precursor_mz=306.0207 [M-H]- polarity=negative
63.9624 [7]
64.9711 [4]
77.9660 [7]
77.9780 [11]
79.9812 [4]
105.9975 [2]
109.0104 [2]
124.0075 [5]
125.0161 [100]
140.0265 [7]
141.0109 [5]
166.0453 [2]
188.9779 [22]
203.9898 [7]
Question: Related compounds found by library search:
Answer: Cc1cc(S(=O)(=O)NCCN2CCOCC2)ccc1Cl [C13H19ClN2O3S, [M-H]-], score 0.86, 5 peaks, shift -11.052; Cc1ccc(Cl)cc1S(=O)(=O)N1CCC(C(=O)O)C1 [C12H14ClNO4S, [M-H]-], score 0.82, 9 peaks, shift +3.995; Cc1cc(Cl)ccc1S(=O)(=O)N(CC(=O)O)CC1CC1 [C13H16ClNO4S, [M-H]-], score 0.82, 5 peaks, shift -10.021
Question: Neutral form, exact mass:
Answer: 307.0281
Question: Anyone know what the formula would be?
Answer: C11H14ClNO5S
Question: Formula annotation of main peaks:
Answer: 188.9779 C7H6ClO2S-, 125.0161 C7H6Cl-, 63.9624 O2S-
Question: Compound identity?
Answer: 2-(4-chloro-3-methylbenzenesulfonamido)-3-methoxypropanoic acid
Question: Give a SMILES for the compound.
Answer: C(COC)(NS(=O)(=O)c1ccc(Cl)c(C)c1)C(=O)O
Question: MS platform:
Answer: Bruker timsTOF Pro 2
Question: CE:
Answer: 60 eV
Question: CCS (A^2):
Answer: 164.9
